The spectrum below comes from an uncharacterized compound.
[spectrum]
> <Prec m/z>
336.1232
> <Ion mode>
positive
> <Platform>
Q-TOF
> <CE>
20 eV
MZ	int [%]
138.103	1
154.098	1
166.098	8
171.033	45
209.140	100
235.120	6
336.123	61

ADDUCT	[M+H]+
NEUTRAL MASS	335.1149
PRECURSOR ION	C15H19ClN5O2+
FRAGMENTS	235.120 C11H15N4O2+, 209.140 C10H17N4O+, 171.033 C7H8ClN2O+
FORMULA	C15H18ClN5O2
RDBE	9
GROUPS	amide; morpholine; pyrimidine; aryl chloride
SMILES	CN(C)c1nccc(C2CN(C(=O)c3cc(Cl)c[nH]3)CCO2)n1
